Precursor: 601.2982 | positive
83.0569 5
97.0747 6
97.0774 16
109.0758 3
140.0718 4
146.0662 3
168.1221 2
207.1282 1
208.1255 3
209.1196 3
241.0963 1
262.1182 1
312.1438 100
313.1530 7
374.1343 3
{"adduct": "[2M+Na]+", "neutral_mass": "289.1539", "formula": "C14H19N5O2", "precursor_ion": "C28H38N10NaO4+", "fragments": "312.1438 C14H19N5NaO2+; 97.0774 C5H9N2+; 97.0747 C3H10N2Na+", "rdbe": "8", "smiles": "Cc1cc(C(=O)N2CCN(C)C(c3nccn3C)C2)no1", "instrument": "Bruker timsTOF Pro 2", "collision_energy": "20/40/60 eV combined"}
